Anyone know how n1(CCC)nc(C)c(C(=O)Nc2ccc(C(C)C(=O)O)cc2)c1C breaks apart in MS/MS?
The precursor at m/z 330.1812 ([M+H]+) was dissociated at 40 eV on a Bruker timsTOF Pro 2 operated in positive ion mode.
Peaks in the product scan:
dominant (30-100%): 97.076 [C5H9N2+] / 123.056 [C6H7N2O+] / 165.103 [C9H13N2O+]. intermediate (5-30%): 108.045 [C6H6NO+] / 120.081 [C8H10N+] / 139.123 [C8H15N2+]. minor (0-5%): 288.134 [C15H18N3O3+] / 330.181 [C18H24N3O3+].
